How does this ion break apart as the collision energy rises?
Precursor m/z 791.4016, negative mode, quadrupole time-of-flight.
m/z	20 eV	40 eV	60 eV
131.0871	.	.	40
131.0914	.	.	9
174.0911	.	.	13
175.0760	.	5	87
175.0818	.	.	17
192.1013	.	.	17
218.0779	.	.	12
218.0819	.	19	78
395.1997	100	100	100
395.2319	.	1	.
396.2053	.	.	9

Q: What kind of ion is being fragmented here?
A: [2M-H]-
Q: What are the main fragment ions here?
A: 218.0819 C12H12NO3-; 192.1013 C11H14NO2-; 175.0760 C11H11O2-; 174.0911 C11H12NO-; 131.0871 C10H11-
Q: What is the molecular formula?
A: C23H28N2O4
Q: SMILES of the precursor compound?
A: O=C(O)CCC(Cc1ccccc1)NC(=O)N1CCC(CO)(c2ccccc2)C1
